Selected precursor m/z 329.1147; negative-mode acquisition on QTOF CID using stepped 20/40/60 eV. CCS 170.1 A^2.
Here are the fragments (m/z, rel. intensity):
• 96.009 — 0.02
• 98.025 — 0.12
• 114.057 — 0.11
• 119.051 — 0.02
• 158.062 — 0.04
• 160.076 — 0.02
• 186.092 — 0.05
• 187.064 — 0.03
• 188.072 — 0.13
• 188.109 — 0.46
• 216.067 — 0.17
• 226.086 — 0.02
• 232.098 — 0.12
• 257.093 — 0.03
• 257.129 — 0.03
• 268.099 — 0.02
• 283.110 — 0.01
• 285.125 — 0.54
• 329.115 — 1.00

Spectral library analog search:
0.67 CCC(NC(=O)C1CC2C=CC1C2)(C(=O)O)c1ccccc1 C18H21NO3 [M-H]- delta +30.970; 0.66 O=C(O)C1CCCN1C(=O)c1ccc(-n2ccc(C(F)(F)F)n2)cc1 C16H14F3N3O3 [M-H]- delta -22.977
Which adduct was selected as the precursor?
[M-H]-
Candidate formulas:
C17H18N2O5 (+1.2 ppm), C21H18N2S (+8.8 ppm), C9H19FN4O8 (+9.9 ppm); 64 CHNOPSFCl formulas within 10 ppm
Which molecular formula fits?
C17H18N2O5
Interpreted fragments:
285.125 C16H17N2O3-, 232.098 C13H14NO3-, 216.067 C12H10NO3-, 188.109 C12H14NO-, 188.072 C11H10NO2-, 186.092 C12H12NO-, 114.057 C5H8NO2-, 98.025 C4H4NO2-
Which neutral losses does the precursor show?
CO2 (carbon dioxide) to 285.125
Resolved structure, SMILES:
O=C1CC(Cc2ccc(C(=O)N3CCCC3C(=O)O)cc2)C(=O)N1
